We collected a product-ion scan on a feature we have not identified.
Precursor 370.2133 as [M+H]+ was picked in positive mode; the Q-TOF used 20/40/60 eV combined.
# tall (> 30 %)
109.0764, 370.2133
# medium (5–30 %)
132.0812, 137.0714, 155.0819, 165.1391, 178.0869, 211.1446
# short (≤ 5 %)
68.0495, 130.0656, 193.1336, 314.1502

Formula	C21H27N3O3
Groups	carboxylic acid, amide, benzene ring, pyrazole
Smiles	Cc1nn(CC(C)C)c(C)c1CC(=O)N1Cc2ccccc2CC1C(=O)O
